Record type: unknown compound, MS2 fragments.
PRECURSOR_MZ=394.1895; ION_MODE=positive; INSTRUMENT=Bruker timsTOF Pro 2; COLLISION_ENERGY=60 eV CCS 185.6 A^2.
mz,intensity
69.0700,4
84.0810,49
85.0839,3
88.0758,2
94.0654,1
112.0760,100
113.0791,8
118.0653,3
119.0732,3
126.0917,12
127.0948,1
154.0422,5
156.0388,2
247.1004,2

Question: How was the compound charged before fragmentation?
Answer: [M+H]+
Question: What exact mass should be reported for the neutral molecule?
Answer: 393.1819
Question: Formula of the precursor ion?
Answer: C20H29ClN3O3+
Question: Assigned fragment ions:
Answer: 154.0422 C8H9ClN+; 126.0917 C7H12NO+; 112.0760 C6H10NO+; 84.0810 C5H10N+; 69.0700 C5H9+
Question: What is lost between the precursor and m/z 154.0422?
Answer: C12H20N2O3
Question: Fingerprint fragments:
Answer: 84.0810 = tetrahydropyridinium (piperidine type)
Question: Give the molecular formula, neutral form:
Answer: C20H28ClN3O3
Question: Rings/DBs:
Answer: 8
Question: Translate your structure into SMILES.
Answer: CC(=O)N1CCCC(C(=O)NCC(c2ccccc2Cl)N2CCOCC2)C1
